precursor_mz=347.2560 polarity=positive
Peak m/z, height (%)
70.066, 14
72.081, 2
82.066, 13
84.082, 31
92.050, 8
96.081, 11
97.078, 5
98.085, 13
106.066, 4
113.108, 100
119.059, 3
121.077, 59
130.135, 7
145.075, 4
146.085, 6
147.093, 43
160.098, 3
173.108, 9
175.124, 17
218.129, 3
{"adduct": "[M+H]+", "formula": "C18H30N6O", "smiles": "Cc1ccc(N2CCC(NC(=O)N3CCN(C)CC3CN)CC2)nc1", "instrument": "Bruker timsTOF Pro 2", "collision_energy": "60 eV", "ccs": "277.7"}
